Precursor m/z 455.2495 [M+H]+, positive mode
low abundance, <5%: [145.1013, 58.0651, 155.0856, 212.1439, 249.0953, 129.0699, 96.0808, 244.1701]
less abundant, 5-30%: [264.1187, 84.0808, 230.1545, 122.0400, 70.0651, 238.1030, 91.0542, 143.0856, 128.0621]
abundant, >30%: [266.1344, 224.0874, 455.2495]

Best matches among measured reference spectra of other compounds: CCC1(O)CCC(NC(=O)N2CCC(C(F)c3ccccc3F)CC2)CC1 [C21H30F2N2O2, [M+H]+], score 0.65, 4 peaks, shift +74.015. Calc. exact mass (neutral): 454.2420. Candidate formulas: C30H31FN2O (+0.4 ppm), C19H40Cl2N6S (+2.2 ppm), C26H40Cl2O2 (+3.7 ppm); 63 CHNOPSFCl formulas within 5 ppm. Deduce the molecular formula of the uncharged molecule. C30H31FN2O. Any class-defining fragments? 91.0542 = benzyl/tropylium, 84.0808 = tetrahydropyridinium (piperidine type). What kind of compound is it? Pyrroles / Substituted pyrroles. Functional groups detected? tertiary amine, benzene ring, indole, piperidine, aryl fluoride. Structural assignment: c1c(CCCCN2CCC3(CC2)OCc2ccccc23)c2ccccc2n1-c1ccc(F)cc1. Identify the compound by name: Siramesine. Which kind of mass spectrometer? Orbitrap ID-X. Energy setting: stepped or merged NCE 20/45/60.
